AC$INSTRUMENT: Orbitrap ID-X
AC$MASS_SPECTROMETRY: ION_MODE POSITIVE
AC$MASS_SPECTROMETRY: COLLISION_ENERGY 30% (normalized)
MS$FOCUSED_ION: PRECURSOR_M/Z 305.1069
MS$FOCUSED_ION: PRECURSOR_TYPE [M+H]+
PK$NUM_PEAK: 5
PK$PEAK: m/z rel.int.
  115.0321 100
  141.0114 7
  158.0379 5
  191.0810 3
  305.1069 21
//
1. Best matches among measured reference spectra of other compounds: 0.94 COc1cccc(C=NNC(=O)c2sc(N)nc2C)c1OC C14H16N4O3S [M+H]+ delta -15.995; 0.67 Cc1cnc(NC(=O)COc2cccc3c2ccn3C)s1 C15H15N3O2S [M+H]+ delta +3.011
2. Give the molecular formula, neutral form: C14H16N4O2S
3. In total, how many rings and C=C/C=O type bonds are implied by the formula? 9
4. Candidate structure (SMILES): CCOc1ccccc1C=NNC(=O)c1sc(N)nc1C
